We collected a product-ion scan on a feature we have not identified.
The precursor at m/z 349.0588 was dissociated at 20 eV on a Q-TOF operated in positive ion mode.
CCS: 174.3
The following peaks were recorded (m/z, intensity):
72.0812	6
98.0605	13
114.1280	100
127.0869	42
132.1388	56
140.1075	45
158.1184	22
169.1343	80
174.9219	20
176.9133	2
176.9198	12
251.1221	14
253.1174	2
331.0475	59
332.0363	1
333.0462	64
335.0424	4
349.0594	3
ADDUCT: [M+H]+
FORMULA: C13H21BrN2O2S
GROUPS: alcohol, urea, thiophene, aryl bromide
SMILES: CC(C)N(CC(C)(C)O)C(=O)NCc1ccc(Br)s1
